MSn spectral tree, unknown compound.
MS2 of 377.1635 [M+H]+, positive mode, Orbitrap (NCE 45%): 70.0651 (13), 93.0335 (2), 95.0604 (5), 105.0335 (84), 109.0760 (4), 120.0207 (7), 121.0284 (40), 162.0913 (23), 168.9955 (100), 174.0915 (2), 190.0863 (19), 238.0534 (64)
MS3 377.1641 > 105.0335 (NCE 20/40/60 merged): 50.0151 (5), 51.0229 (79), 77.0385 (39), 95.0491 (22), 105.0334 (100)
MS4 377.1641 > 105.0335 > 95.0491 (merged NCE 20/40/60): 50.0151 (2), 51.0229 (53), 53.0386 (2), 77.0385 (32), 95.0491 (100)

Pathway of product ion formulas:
C18H25N4O3S+ -(C11H20N4O2S)-> C7H5O+
1. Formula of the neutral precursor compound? C18H24N4O3S
2. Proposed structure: Cn1cc(CCCNC(=O)c2cccc(S(=O)(=O)N3CCCC3)c2)cn1
